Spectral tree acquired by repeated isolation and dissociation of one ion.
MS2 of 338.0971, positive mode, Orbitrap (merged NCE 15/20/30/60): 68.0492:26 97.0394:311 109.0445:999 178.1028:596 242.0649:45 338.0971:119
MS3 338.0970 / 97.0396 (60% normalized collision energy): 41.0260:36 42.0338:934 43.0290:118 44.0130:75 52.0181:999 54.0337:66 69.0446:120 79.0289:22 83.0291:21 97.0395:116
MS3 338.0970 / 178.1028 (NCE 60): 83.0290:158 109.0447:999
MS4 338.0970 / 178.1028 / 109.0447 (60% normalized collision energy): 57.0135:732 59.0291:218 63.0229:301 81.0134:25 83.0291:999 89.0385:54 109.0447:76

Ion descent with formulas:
C15H17FN3O3S+, minus C11H12FNO2S gives C4H5N2O+
- Which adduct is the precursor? [M+H]+
- MolecularFormula: C15H16FN3O3S
- Propose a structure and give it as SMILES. O=S(=O)(Cc1cccc(F)c1)N1CCC(Oc2cccnn2)C1
